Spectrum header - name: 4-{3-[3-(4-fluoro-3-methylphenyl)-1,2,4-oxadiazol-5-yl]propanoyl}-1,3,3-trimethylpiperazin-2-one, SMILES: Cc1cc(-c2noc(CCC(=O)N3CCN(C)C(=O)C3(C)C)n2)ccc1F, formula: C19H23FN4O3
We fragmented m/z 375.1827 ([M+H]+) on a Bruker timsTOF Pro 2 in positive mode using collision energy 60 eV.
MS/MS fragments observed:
69.0341 (3)
83.0298 (3)
86.0606 (3)
95.0609 (7)
98.0608 (3)
109.0457 (37)
111.0923 (7)
112.0766 (32)
125.1079 (3)
126.0923 (100)
137.0515 (2)
139.0878 (24)
151.0676 (32)
160.0562 (4)
162.0359 (4)
162.0725 (22)
177.0820 (3)
188.0521 (7)
205.0778 (5)
Ion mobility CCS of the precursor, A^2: 193.9
